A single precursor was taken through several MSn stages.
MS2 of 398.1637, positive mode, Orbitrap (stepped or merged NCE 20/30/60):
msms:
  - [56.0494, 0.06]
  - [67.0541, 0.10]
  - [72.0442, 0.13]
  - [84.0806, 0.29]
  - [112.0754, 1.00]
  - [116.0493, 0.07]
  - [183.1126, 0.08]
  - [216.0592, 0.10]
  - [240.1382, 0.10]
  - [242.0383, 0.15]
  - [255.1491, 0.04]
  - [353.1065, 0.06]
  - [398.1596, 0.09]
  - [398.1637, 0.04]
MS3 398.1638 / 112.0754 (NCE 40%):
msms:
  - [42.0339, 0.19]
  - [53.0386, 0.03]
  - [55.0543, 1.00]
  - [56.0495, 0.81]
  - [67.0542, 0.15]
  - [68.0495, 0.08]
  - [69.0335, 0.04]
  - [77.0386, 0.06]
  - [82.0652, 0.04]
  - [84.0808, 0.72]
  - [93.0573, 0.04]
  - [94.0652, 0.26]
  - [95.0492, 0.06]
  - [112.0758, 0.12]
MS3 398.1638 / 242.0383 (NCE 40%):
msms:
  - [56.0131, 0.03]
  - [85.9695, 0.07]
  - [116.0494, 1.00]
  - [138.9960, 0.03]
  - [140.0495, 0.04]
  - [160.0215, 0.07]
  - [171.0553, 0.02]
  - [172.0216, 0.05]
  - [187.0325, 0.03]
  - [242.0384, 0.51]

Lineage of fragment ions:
C20H24N5O2S+, minus C14H14N4OS gives C6H10NO+
C20H24N5O2S+, minus C8H16N2O gives C12H8N3OS+
State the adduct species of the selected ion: [M+H]+. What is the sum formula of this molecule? C20H23N5O2S. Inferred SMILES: CN(C)C(=O)N1CCC(C(=O)Nc2ncc(Cc3ccc(C#N)cc3)s2)CC1.
